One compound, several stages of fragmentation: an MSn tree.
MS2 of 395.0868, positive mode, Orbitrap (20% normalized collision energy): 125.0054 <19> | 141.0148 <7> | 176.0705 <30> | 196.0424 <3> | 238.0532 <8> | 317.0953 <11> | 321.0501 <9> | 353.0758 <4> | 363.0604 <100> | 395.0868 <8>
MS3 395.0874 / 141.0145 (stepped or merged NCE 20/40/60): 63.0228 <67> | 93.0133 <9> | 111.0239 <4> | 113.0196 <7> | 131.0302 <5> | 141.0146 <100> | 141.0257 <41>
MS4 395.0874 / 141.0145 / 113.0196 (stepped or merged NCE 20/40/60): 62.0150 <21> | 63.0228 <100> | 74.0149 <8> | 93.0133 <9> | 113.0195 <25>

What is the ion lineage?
C18H17F2N2O4S+, minus C11H14N2O3S gives C7H3F2O+, minus CO gives C6H3F2+
Note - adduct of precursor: [M+H]+. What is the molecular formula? C18H16F2N2O4S. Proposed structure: N1(C(C)=O)CCc2c(sc(NC(=O)c3c(F)cccc3F)c2C(=O)OC)C1.
